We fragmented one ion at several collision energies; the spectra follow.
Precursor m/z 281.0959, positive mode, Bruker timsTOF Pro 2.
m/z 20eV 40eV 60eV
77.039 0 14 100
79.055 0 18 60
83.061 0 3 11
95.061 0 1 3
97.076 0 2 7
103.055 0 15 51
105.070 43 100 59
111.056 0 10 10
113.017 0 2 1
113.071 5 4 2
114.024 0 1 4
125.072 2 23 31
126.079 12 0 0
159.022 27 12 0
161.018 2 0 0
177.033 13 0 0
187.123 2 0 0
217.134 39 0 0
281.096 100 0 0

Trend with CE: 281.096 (C13H17N2O3S+) dominant early, 77.039 (C6H5+) dominant late.
ADDUCT	[M+H]+
FRAGMENTS	159.022 C5H7N2O2S+, 105.070 C8H9+, 103.055 C8H7+, 83.061 C4H7N2+, 79.055 C6H7+, 77.039 C6H5+
FORMULA	C13H16N2O3S
SMILES	Cn1c(CO)cnc1S(=O)(=O)CCc1ccccc1
